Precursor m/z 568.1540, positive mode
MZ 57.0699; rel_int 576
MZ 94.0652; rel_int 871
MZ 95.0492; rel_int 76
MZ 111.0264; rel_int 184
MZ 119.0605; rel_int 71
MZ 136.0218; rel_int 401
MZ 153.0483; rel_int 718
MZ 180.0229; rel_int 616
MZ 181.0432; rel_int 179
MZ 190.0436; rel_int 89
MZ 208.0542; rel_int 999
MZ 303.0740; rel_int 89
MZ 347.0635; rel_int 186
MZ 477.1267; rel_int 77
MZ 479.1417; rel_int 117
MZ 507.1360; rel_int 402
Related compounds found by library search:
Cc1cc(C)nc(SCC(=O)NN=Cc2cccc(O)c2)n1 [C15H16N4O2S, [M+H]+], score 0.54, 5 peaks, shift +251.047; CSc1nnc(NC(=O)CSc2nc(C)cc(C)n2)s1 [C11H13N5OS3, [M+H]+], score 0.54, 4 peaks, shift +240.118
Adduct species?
[M+H]+
Formulas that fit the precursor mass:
C15H28ClF6N7O5S (+0.3 ppm), C23H29N5O8S2 (+1.7 ppm), C22H31ClF5NO6S (-2.4 ppm), C27H25N3O11 (-3.9 ppm); 326 CHNOPSFCl formulas within 5 ppm
Neutral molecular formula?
C23H29N5O8S2
Annotate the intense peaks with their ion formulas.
208.0542 C9H10N3OS+, 180.0229 C7H6N3OS+, 153.0483 C7H9N2S+, 94.0652 C6H8N+, 57.0699 C4H9+
Which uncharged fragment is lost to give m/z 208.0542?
C14H20N2O7S
Notes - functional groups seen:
ester, amide, lactam, carbamate, thioether, thiazole
Predicted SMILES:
CCC=C(C(=O)NC1C(=O)N2C(C(=O)OCOC(=O)C(C)(C)C)=C(COC(N)=O)CSC12)c1csc(N)n1
What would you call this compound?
Cefcapene pivoxil
MS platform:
Orbitrap ID-X
Energy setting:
merged NCE 15/20/60
